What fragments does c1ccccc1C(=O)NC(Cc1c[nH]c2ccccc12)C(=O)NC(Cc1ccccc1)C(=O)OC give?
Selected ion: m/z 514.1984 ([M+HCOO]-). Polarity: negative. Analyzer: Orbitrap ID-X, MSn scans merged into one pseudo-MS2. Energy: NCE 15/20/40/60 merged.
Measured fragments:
strong (>30%): 468.1906
medium (5-30%): 307.1074 264.1020 142.0662 120.0455 41.9983
weak (<5%): 436.1647 315.1125 160.0404 116.0505 220.1127 209.0968
